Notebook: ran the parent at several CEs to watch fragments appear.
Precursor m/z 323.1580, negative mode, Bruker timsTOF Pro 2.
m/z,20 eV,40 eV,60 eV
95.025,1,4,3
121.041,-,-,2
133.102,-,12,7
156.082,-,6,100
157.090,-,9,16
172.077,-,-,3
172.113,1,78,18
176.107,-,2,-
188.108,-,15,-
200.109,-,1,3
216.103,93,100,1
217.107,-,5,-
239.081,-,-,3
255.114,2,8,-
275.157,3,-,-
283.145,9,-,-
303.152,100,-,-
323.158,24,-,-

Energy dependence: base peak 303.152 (C17H20FN2O2-) at low CE -> 156.082 (C11H10N-) at high CE.
What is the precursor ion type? [M-H]-
Proposed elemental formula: C17H22F2N2O2
Best-matching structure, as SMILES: CC(C)(C)c1ccc(C(=O)NCC(=O)N2CCC2C(F)F)cc1
